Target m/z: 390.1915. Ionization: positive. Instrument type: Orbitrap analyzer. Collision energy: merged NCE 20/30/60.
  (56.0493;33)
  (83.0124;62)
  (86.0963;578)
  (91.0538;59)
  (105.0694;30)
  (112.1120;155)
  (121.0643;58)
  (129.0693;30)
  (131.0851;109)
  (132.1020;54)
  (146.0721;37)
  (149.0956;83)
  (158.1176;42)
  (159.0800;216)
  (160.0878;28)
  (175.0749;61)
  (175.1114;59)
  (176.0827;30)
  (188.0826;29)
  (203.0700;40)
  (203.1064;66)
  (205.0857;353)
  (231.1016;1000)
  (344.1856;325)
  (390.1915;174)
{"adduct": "[M+H]+", "candidate_formulas": "C13H29ClFN5O5 (+0.3 ppm), C14H27N7O4S (-0.8 ppm), C21H27NO6 (+1.0 ppm), C15H28N5O5P (+3.6 ppm); 39 CHNOPSFCl formulas within 5 ppm", "formula": "C21H27NO6", "fragments": "344.1856 C20H26NO4+; 231.1016 C14H15O3+; 205.0857 C12H13O3+; 203.1064 C13H15O2+; 159.0800 C11H11O+; 131.0851 C10H11+; 112.1120 C7H14N+; 86.0963 C5H12N+", "rdbe": "9", "groups": "carboxylic acid, amide, benzene ring", "smiles": "O=c1oc2c(C)c(OC(C)C(=O)NC(CC(C)C)C(=O)O)ccc2c(C)c1C"}
